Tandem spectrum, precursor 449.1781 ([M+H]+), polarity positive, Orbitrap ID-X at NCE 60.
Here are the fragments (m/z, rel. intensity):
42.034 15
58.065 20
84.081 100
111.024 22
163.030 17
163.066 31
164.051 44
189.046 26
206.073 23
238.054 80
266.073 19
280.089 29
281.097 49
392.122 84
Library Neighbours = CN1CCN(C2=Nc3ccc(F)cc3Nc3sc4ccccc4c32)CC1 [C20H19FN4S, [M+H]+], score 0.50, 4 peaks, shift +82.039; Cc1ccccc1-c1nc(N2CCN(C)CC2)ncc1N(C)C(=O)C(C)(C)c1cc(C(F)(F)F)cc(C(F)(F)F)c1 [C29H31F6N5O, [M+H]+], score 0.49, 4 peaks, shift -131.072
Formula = C25H22F2N4O2
Smiles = CN1CCN(c2nc3c(F)cccc3c(=O)n2-c2ccc(Oc3ccc(F)cc3)cc2)CC1
